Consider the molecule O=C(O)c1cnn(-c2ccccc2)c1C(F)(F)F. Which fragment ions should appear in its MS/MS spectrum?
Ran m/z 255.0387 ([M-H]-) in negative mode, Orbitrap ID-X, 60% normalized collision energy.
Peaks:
(92.0500 999); (117.0452 139); (184.0370 84); (92.9951 57); (87.9998 51); (211.0480 50) C10H6F3N2-; (104.9951 24); (141.0451 22) C9H5N2-
